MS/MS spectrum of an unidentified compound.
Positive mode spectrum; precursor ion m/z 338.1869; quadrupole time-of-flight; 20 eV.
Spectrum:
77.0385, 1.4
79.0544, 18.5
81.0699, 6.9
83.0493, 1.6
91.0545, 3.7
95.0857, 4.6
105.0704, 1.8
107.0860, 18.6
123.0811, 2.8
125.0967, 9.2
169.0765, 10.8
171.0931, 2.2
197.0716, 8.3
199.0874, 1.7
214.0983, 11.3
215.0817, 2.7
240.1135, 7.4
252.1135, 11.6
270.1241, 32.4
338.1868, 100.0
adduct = [M+H]+
neutral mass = 337.1790
precursor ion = C20H24N3O2+
fragments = 270.1241 C15H16N3O2+, 107.0860 C8H11+, 79.0544 C6H7+
formula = C20H23N3O2
rdbe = 11
groups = amide, benzene ring
smiles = O=C(NC1CCOC(C2CC2)C1)c1nc2ccccc2nc1C1CC1
